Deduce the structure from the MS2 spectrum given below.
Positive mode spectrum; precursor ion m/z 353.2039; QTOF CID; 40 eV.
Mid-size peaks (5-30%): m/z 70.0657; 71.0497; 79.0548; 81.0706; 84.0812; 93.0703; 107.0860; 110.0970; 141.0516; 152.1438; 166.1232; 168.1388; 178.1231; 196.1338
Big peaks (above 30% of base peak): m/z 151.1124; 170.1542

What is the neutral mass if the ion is [M+H]+? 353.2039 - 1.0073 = 352.1966 Da.
Note: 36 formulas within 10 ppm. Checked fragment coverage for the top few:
C19H26F2N2O2 +1.1 ppm, 100%
C14H24N8O3 -1.5 ppm, 97%
C12H23F3N8O +5.5 ppm, 95%
C18H28N2O5 -9.1 ppm, 100%
C17H28N4O2S +9.4 ppm, 97%
Coverage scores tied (C19H26F2N2O2, C18H28N2O5); formula set to C19H26F2N2O2 (+1.1 ppm, RDBE 7).
Fragment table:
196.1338 C11H18NO2+, loss of C8H9F2N
178.1231 C11H16NO+, loss of C8H11F2NO
170.1542 C10H20NO+, loss of C9H7F2NO
168.1388 C10H18NO+, loss of C9H9F2NO
152.1438 C10H18N+, loss of C9H9F2NO2
110.0970 C7H12N+, loss of C12H15F2NO2
93.0703 C7H9+, loss of C12H18F2N2O2
Substructure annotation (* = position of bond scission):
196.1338 *C(=O)N1CCCC(C2CCCCO2)C1
170.1542 *N1CCCC(C2CCCCO2)C1
168.1388 *N1CCCC(C2CCCCO2)C1
Hit: N-[2-(2,5-difluorophenyl)ethyl]-3-(oxan-2-yl)piperidine-1-carboxamide, C19H26F2N2O2, O=C(NCCc1cc(F)ccc1F)N1CCCC(C2CCCCO2)C1
